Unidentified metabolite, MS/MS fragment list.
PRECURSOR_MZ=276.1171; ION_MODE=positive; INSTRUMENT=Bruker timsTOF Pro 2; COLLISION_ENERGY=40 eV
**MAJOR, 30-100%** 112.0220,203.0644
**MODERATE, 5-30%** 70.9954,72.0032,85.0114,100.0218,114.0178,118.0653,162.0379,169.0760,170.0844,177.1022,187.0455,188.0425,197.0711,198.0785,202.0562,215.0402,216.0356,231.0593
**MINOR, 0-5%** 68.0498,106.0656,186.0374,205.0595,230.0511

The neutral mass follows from [M+H]+ as 276.1171 - 1.0073 = 275.1098 Da.
Searched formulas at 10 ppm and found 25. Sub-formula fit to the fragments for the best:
C11H18FN3O2S -2.0 ppm, 61%
C14H17N3OS +2.1 ppm, 96%
C12H22NO2PS -3.9 ppm, 52%
C7H14FN9S +7.8 ppm, 82%
With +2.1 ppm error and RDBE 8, C14H17N3OS fits the fragments better than the alternatives.
Can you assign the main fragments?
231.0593 C12H11N2OS+, loss of dimethylamine or ethylamine (C2H7N)
216.0356 C11H8N2OS+, loss of C3H10N
203.0644 C11H11N2S+, loss of C3H7NO
202.0562 C11H10N2S+, loss of C3H8NO
187.0455 C11H9NS+, loss of C3H9N2O
177.1022 C10H13N2O+, loss of C4H5NS
118.0653 C8H8N+, loss of C6H10N2OS
112.0220 C5H6NS+, loss of C9H12N2O
100.0218 C4H6NS+, loss of C10H12N2O
This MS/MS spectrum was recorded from CCNC(=O)c1cccc(NCc2nc(C)cs2)c1, which has the formula C14H17N3OS.
